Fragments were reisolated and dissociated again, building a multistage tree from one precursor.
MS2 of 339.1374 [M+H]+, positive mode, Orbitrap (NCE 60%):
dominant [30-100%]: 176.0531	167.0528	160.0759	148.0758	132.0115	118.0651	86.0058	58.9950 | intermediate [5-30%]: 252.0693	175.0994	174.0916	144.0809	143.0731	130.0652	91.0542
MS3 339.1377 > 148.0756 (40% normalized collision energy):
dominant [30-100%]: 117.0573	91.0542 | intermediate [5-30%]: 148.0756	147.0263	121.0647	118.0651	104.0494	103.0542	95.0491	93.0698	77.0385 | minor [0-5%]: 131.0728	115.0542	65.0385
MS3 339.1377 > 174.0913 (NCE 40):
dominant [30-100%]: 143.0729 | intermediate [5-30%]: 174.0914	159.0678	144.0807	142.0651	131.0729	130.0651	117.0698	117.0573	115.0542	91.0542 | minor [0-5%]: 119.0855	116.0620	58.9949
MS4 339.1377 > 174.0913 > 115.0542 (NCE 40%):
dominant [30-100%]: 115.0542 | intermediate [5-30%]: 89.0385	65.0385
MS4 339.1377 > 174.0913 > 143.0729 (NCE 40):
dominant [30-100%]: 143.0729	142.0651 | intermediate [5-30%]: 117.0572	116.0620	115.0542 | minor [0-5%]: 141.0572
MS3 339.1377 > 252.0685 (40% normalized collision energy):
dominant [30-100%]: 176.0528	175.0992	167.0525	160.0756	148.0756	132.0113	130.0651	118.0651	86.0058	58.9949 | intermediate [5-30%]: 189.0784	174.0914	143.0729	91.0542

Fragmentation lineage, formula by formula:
C16H23N2O4S+ -(C7H13NO3S)-> C9H10NO+
C16H23N2O4S+ -(C5H11NO3S)-> C11H12NO+ -(C2H5NO)-> C9H7+
C16H23N2O4S+ -(C5H11NO3S)-> C11H12NO+ -(CH3O)-> C10H9N+
C16H23N2O4S+ -(C4H9NO)-> C12H14NO3S+
Provide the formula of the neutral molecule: C16H22N2O4S. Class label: Carboxylic acids and derivatives / Amino acids, peptides, and analogues. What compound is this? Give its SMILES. COc1ccc(C2NC(C(=O)O)CS2)cc1CN1CCOCC1.
